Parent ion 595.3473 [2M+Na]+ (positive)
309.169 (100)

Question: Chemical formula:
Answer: C16H22N4O
Question: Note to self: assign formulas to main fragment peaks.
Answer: 309.169 C16H22N4NaO+
Question: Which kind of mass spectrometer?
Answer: Bruker timsTOF Pro 2
Question: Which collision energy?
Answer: 40 eV
Question: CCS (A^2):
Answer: 248.6
